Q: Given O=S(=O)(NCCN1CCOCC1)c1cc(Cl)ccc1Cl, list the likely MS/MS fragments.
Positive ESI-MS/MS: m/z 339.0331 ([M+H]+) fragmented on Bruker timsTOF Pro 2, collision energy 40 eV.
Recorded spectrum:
70.0656 15 = C4H8N+; 84.0809 11 = C5H10N+; 86.0965 5 = C5H12N+; 88.0758 6 = C4H10NO+; 100.0759 25 = C5H10NO+; 114.0920 100 = C6H12NO+; 144.9615 23; 172.9674 12; 208.9235 18 = C6H3Cl2O2S+; 251.9663 7 = C8H8Cl2NO2S+; 339.0355 5 = C12H17Cl2N2O3S+
CCS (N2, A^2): 169.7
